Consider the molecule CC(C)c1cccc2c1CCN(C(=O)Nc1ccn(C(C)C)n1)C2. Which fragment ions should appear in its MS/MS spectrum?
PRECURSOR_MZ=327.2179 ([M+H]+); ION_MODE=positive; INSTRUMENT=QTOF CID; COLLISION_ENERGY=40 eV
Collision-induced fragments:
110.036 100
131.086 30
134.097 26
144.094 22
147.118 45
152.082 31
159.118 96
176.144 69
CCS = 189.3
